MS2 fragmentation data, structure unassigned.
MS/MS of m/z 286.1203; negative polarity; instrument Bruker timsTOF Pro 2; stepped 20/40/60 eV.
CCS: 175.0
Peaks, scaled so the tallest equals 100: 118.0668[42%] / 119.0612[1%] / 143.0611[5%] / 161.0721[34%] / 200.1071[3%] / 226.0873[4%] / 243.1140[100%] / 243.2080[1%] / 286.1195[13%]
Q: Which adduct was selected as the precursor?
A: [M-H]-
Q: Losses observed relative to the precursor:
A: CHNO (isocyanic acid) to 243.1140
Q: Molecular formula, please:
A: C15H17N3O3
Q: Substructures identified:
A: amide; imide; urea; benzene ring
Q: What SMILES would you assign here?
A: CC1CC1C(=O)Nc1ccc(C2CC(=O)NC(=O)N2)cc1
